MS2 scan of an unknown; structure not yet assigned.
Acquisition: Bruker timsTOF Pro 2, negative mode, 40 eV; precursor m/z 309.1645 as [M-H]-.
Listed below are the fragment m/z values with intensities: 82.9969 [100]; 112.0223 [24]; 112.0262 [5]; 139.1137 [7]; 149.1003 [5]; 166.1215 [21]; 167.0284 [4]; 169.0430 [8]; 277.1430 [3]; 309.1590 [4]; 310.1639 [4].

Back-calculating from [M-H]-, 309.1645 + 1.0073 yields a neutral mass of 310.1718 Da.
Even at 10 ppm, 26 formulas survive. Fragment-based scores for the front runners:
C16H26N2O2S +0.9 ppm, 96%
C9H26N8S2 -1.3 ppm, 88%
C13H27FN2O3S -2.8 ppm, 89%
C9H23FN8OS +5.9 ppm, 94%
C12H22N8S +9.6 ppm, 90%
Final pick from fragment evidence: C16H26N2O2S, at +0.9 ppm, RDBE 5.
The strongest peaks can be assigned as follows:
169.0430 C7H9N2OS-, loss of C9H16O
166.1215 C10H16NO-, loss of C6H9NOS
139.1137 C9H15O-, loss of C7H10N2OS
112.0223 C5H6NS-, loss of C11H19NO2
82.9969 C4H3S-, loss of C12H22N2O2
Fragmentation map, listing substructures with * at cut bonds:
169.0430 *NCC(=O)NCc1cccs1
166.1215 *C(=O)CNC(*)(C)C1CCCCC1
139.1137 *C(C)(CO)C1CCCCC1
112.0223 *NCc1cccs1
Spectrum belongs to 2-[(2-cyclohexyl-1-hydroxypropan-2-yl)amino]-N-[(thiophen-2-yl)methyl]acetamide (C16H26N2O2S); structure given as CC(CO)(NCC(=O)NCc1cccs1)C1CCCCC1.
